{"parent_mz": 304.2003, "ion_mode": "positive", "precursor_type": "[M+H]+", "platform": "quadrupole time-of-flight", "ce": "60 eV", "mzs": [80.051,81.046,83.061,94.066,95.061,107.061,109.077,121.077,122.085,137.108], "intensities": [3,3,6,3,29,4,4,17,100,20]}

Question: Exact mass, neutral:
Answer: 303.1922
Question: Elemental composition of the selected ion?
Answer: C15H25F3N3+
Question: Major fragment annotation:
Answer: 137.108 C8H13N2+, 122.085 C7H10N2+, 121.077 C7H9N2+, 109.077 C6H9N2+, 107.061 C6H7N2+, 94.066 C6H8N+, 83.061 C4H7N2+
Question: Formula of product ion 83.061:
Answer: C4H7N2+
Question: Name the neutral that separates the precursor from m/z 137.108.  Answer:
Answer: C7H12F3N
Question: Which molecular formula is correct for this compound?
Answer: C15H24F3N3
Question: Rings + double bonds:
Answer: 4
Question: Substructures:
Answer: secondary amine; pyrazole; trifluoromethyl
Question: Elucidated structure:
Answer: CC(C)(C)c1n[nH]cc1CNC1CCC(C(F)(F)F)CC1
Question: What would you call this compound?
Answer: N-[(3-tert-butyl-1H-pyrazol-4-yl)methyl]-4-(trifluoromethyl)cyclohexan-1-amine
